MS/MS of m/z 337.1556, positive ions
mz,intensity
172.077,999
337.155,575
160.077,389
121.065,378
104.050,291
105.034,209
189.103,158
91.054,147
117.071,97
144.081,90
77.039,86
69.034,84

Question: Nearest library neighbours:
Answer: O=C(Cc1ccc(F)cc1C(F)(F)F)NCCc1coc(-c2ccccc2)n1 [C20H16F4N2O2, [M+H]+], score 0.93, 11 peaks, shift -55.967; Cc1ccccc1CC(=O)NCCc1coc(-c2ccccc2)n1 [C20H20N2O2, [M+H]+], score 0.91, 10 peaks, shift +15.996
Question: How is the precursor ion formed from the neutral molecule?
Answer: [M+H]+
Question: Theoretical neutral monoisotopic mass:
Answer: 336.1474
Question: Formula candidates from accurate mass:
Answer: C20H20N2O3 (+2.8 ppm), C18H22F2N2S (+3.4 ppm), C8H20F4N8S (+4.6 ppm), C16H26ClFO4 (-6.1 ppm), C10H24N8OS2 (-9.3 ppm); 52 CHNOPSFCl formulas within 10 ppm
Question: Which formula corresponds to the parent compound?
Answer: C20H20N2O3
Question: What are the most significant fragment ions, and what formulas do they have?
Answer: 172.077 C11H10NO+; 160.077 C10H10NO+; 121.065 C8H9O+
Question: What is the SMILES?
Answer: COc1cccc(CC(=O)NCCc2coc(-c3ccccc3)n2)c1
Question: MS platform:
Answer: Bruker timsTOF Pro 2
Question: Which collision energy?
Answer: stepped 20/40/60 eV
Question: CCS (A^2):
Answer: 183.1
